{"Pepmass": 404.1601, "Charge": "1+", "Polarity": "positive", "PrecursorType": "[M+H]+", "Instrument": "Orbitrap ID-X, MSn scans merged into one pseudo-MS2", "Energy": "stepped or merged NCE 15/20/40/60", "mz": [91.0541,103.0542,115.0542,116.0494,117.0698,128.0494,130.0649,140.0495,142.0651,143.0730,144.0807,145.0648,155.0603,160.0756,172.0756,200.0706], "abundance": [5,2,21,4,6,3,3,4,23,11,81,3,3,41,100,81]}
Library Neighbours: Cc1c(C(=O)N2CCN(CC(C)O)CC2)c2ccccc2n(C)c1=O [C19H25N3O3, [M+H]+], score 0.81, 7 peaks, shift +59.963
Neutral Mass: 403.1532
Candidate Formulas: C23H21N3O4 (-0.9 ppm), C17H26ClF4NO3 (-2.3 ppm), C13H30N3O7PS (-3.4 ppm); 65 CHNOPSFCl formulas within 5 ppm
Formula: C23H21N3O4
Rdbe: 15
Smiles: Cc1cc(=O)n(CC(=O)NC(Cc2c[nH]c3ccccc23)C(=O)O)c2ccccc12
